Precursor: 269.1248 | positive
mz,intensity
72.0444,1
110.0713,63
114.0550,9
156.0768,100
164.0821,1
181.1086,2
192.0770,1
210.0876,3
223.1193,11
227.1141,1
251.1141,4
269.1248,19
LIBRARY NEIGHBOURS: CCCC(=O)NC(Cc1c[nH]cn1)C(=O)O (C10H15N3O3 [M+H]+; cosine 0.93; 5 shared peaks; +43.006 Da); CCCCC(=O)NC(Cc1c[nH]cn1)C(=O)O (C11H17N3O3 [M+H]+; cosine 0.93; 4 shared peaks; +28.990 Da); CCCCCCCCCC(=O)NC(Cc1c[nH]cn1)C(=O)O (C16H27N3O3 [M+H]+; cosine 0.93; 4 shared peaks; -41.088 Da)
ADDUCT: [M+H]+
NEUTRAL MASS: 268.1172
FORMULA: C11H16N4O4
DIAGNOSTIC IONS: 110.0713 = histidine immonium
GROUPS: carboxylic acid, amide, imidazole
SMILES: CC(=O)NCCC(=O)NC(Cc1cnc[nH]1)C(=O)O
NAME: Acetylcarnosine
INSTRUMENT: Orbitrap ID-X
COLLISION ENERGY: 20% (normalized)
